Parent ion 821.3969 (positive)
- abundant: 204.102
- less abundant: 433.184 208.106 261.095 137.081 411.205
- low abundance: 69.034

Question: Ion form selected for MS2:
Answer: [2M+H]+
Question: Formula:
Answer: C22H26N4O4
Question: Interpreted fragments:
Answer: 208.106 C10H14N3O2+, 204.102 C12H14NO2+
Question: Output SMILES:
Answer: CCC1Oc2cc(C(C)NC(=O)NCc3ccc(CC(N)=O)cc3)ccc2NC1=O
Question: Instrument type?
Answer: Bruker timsTOF Pro 2
Question: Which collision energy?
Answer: 20/40/60 eV combined
Question: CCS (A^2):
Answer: 273.1
